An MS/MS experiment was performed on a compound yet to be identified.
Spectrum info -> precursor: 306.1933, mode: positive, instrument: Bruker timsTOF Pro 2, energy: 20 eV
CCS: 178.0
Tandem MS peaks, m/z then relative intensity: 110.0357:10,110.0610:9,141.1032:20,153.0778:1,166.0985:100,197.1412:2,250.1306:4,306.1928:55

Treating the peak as [M+H]+ leaves a neutral of 306.1933 - 1.0073 = 305.1860 Da.
Mass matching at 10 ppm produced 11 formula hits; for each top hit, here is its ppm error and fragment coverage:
C12H24FN5O3 -1.0 ppm, 100%
C13H28N3O3P -2.6 ppm, 93%
C15H23N5O2 +2.8 ppm, 100%
C14H28ClN3O2 -3.2 ppm, 87%
Tied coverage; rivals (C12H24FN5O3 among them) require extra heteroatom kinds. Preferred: C15H23N5O2, +2.8 ppm, RDBE 7.
Fragment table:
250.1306 C11H16N5O2+, loss of butene (C4H8)
166.0985 C8H12N3O+, loss of C7H12N2O
141.1032 C7H13N2O+, loss of C8H11N3O
110.0610 C6H8NO+, loss of C9H16N4O
110.0357 C4H4N3O+, loss of C11H20N2O
Q: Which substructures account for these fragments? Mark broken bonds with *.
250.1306 *n1cc(NC(=O)N(C)Cc2c(C)noc2C)cn1
166.0985 *C(=O)Nc1cnn(CC(C)C)c1
141.1032 *N(C)Cc1c(C)noc1C
110.0610 *Cc1c(C)noc1C
Note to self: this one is Cc1noc(C)c1CN(C)C(=O)Nc1cnn(CC(C)C)c1, C15H23N5O2.
